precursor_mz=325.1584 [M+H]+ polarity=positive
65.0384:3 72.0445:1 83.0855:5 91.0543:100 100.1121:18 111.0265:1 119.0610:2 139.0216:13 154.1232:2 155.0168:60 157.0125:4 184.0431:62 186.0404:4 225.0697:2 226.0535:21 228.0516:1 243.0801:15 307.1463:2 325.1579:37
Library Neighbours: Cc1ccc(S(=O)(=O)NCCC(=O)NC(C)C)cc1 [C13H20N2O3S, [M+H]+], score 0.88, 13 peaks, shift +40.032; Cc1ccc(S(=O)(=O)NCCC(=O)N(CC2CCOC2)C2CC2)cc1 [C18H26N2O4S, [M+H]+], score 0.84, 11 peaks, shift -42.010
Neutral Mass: 324.1508
Formula: C16H24N2O3S
Precursor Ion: C16H25N2O3S+
Groups: amide, sulfonamide, benzene ring
Smiles: Cc1ccc(S(=O)(=O)NCCC(=O)NC2CCCCC2)cc1
Name: N-cyclohexyl-3-(4-methylbenzenesulfonamido)propanamide
Instrument: Bruker timsTOF Pro 2
Collision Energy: 20/40/60 eV combined
Ccs: 181.6
